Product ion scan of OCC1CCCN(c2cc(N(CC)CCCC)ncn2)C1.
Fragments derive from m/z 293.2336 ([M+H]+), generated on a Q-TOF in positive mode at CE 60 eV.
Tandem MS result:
95.061:49 149.084:60 151.099:46 163.099:39 177.115:92 191.130:40 209.140:39 221.141:100
CCS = 175.1
